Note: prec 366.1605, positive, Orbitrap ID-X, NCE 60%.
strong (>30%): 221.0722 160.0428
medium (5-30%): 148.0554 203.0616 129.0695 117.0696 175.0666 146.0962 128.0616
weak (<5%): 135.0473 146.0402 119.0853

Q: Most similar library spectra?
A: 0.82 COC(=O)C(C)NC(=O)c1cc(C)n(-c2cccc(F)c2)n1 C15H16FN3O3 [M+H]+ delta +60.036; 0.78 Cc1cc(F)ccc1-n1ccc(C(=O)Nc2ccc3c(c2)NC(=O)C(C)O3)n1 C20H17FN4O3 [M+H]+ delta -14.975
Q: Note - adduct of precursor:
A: [M+H]+
Q: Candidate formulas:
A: C21H20FN3O2 (-2.0 ppm), C15H25ClF5NO (-3.4 ppm), C23H24ClNO (-3.9 ppm); 34 CHNOPSFCl formulas within 5 ppm
Q: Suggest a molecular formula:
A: C21H20FN3O2
Q: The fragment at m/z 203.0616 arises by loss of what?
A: C10H13NO
Q: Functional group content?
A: amide, alcohol, benzene ring, pyrazole, aryl fluoride
Q: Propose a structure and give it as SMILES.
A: Cc1cc(F)ccc1-n1ccc(C(=O)N2CCc3ccccc3C2CO)n1
